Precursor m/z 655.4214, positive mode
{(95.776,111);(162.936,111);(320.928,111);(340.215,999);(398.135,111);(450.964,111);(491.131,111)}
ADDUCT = [2M+Na]+
NEUTRAL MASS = 316.2151
FORMULA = C19H28N2O2
PRECURSOR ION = C38H56N4NaO4+
INSTRUMENT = Bruker timsTOF Pro 2
COLLISION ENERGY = 60 eV
CCS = 246.1
